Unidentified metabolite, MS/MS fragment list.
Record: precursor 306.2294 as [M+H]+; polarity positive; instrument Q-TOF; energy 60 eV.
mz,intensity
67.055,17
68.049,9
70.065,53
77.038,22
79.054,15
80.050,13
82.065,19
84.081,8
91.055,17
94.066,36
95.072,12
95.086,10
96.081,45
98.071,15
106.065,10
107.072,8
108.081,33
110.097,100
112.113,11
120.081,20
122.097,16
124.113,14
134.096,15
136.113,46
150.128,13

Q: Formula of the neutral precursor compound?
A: C16H27N5O
Q: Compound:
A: 5-[(1-cyclopropyl-decahydro-1,6-naphthyridin-6-yl)methyl]-N,N-dimethyl-1,2,4-oxadiazol-3-amine
Q: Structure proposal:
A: CN(C)c1noc(CN2CCC3C(CCCN3C3CC3)C2)n1
